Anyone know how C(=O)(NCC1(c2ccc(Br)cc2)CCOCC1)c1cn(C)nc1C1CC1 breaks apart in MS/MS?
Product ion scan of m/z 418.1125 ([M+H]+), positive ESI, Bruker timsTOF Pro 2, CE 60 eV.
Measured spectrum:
[80.050,314] [93.045,125] [94.065,448] [106.053,120] [108.045,119] [121.077,999] [149.072,569] [168.965,135]
CCS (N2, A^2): 192.9
